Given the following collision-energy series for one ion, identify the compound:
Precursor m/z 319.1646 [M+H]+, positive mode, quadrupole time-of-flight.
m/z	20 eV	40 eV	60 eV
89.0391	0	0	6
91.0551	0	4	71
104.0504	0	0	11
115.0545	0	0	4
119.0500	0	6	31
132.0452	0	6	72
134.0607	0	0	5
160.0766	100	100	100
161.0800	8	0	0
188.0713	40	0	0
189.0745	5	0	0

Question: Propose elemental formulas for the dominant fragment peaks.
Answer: 188.0713 C11H10NO2+, 160.0766 C10H10NO+, 132.0452 C8H6NO+, 119.0500 C8H7O+, 104.0504 C7H6N+, 91.0551 C7H7+
Question: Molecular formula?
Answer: C17H22N2O4
Question: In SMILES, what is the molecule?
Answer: C1c2ccccc2C(=O)N1C(C)C(=O)NC(CC(C)C)C(=O)O
